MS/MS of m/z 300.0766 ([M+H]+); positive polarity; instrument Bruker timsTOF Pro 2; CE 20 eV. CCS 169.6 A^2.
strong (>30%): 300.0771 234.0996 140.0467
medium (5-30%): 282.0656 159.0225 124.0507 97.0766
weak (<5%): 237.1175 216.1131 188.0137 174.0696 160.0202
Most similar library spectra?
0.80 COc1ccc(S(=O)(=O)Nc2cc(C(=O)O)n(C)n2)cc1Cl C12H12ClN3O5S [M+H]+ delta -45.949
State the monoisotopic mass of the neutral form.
299.0688
Formulas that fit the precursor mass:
C10H13N5O4S (+1.7 ppm), C16H14NO3P (-6.0 ppm), C8H16ClFN5O2P (-7.0 ppm), C9H16F2N3O2PS (+8.1 ppm); 49 CHNOPSFCl formulas within 10 ppm
Give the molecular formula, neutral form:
C10H13N5O4S
Losses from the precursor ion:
H2O (water) to 282.0656
Total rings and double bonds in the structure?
7
Write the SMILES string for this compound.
CCn1cc(S(=O)(=O)Nc2cc(C(=O)O)n(C)n2)cn1
